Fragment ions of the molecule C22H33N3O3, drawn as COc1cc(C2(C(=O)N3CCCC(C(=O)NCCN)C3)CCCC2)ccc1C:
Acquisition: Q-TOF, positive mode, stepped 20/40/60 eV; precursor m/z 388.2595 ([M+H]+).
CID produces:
67.054[6] <C5H7+>; 135.081[100] <C9H11O+>; 154.134[13] <C8H16N3+>; 172.145[9] <C8H18N3O+>; 189.128[96] <C13H17O+>; 370.249[15] <C22H32N3O2+>; 371.238[12]; 388.260[76] <C22H34N3O3+>
Ion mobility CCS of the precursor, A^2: 191.4
